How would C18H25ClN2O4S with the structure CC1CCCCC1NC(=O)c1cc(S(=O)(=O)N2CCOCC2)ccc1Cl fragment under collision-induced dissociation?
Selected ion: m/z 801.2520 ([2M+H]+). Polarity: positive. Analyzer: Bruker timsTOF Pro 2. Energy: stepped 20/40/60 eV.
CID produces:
strong (>30%): 401.130
medium (5-30%): 288.009
weak (<5%): 97.101
